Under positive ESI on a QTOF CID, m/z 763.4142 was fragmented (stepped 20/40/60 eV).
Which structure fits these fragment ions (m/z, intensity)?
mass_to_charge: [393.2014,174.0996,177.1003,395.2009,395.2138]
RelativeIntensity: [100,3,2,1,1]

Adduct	[2M+Na]+
Formula	C19H26N6O2
Rdbe	10
Smiles	N(Cc1nccn1C)(C(=O)NCc1ccc(N2CCOCC2)nc1)C1CC1
